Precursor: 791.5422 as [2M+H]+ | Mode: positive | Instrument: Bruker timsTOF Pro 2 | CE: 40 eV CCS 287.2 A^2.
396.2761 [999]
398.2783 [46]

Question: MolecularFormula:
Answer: C23H33N5O
Question: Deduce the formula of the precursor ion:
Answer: C46H67N10O2+
Question: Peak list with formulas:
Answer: 396.2761 C23H34N5O+
